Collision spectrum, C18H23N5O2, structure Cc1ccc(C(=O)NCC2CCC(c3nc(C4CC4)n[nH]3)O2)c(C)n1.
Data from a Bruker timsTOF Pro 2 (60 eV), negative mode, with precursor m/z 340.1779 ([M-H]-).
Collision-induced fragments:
106.0658 -- 106 C7H8N- / 108.0556 -- 83 C5H6N3- / 121.0645 -- 87 / 122.0720 -- 71 C6H8N3- / 134.0726 -- 59 C7H8N3- / 147.0800 -- 49 / 148.0879 -- 999 C8H10N3-
Collision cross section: 195.1
